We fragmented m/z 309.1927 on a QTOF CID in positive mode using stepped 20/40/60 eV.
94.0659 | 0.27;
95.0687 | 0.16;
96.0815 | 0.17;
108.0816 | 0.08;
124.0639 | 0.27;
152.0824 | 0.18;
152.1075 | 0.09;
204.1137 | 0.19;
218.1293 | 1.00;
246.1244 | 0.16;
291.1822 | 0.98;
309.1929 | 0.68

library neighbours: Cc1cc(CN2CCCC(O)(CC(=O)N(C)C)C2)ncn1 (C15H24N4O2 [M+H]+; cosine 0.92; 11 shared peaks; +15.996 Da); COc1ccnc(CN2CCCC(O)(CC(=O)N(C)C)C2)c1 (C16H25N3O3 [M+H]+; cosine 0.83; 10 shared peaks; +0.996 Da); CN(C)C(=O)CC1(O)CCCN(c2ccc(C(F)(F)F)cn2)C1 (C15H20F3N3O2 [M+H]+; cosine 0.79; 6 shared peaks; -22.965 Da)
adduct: [M+H]+
formula: C15H24N4O3
fragments: 291.1822 C15H23N4O2+, 218.1293 C12H16N3O+, 124.0639 C6H8N2O+
smiles: COc1nccc(CN2CCCC(O)(CC(=O)N(C)C)C2)n1
